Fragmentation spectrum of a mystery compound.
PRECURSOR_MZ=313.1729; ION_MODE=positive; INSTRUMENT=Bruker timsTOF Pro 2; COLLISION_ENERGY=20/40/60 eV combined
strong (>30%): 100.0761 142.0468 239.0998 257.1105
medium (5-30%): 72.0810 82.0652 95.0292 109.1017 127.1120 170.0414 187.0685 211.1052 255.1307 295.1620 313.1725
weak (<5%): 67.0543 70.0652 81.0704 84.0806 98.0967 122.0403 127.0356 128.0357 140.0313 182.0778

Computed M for [M+H]+: 313.1729 - 1.0073 = 312.1656
Against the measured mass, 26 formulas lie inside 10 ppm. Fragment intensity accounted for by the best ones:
C11H20N8O3 -0.7 ppm, 93%
C11H28N4O2S2 +0.8 ppm, 89%
C16H22F2N2O2 +2.2 ppm, 99%
Fragment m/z 95.0292 (C6H4F+) is derivable from C16H22F2N2O2 only; C11H20N8O3 lacks the atoms for it.
C16H22F2N2O2 explains the most fragment signal, so it is taken as the formula (+2.2 ppm, 6 rings plus double bonds).
Annotated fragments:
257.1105 C12H15F2N2O2+, loss of C4H8
239.0998 C12H13F2N2O+, loss of C4H10O
142.0468 C7H6F2N+, loss of C9H17NO2
109.1017 C8H13+, loss of C8H10F2N2O2
100.0761 C5H10NO+, loss of C11H13F2NO
Fragment-to-structure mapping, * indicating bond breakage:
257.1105 *OC(C)(C)C(*)NCC(=O)Nc1cc(F)ccc1F
239.0998 *C(NCC(=O)Nc1cc(F)ccc1F)C(*)(C)C
Structure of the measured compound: N-(2,5-difluorophenyl)-2-[(2,2,5,5-tetramethyloxolan-3-yl)amino]acetamide, C16H22F2N2O2, Fc1ccc(F)cc1NC(=O)CNC1CC(C)(C)OC1(C)C.
